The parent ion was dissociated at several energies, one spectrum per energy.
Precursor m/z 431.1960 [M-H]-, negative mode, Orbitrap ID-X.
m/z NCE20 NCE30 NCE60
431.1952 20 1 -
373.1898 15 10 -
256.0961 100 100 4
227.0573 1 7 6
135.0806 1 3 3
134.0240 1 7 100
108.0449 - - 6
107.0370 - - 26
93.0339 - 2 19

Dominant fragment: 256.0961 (C15H14NO3-) at low energy, 134.0240 (C7H4NO2-) at high energy.
Fragments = 373.1898 C24H25N2O2-, 256.0961 C15H14NO3-, 134.0240 C7H4NO2-, 107.0370 C6H5NO-, 93.0339 C6H5O-
Formula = C26H28N2O4
Smiles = CCOc1ccccc1NC(=O)c1ccc(OCC(=O)Nc2ccccc2C(C)C)cc1
